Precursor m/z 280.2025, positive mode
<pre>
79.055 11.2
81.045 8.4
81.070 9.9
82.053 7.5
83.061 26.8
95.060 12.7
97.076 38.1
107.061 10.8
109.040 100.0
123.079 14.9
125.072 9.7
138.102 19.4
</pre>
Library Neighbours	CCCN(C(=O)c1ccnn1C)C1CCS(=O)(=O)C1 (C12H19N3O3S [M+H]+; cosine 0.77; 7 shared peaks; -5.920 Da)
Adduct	[M+H]+
Formula	C15H25N3O2
Fragments	138.102 C7H12N3+, 109.040 C5H5N2O+, 83.061 C4H7N2+
Smiles	CCC1(CC)C(OC)CC1N(C)C(=O)c1ccnn1C
Instrument	Bruker timsTOF Pro 2
Collision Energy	60 eV
Ccs	170.8
